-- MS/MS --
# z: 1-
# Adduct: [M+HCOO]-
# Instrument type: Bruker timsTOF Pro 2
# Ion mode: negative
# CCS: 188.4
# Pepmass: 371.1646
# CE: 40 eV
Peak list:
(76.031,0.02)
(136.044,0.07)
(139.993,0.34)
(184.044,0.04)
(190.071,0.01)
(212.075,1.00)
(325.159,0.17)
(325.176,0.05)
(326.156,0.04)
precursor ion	C17H27N2O5S-
fragments	325.159 C16H25N2O3S-; 212.075 C10H14NO2S-; 184.044 C8H10NO2S-; 139.993 C6H4O2S-; 136.044 C4H10NO2S-
formula	C16H26N2O3S
groups	amide; sulfonamide; benzene ring
name	4-(diethylsulfamoyl)-N-(2-methylbutan-2-yl)benzamide
smiles	CCN(CC)S(=O)(=O)c1ccc(C(=O)NC(C)(C)CC)cc1
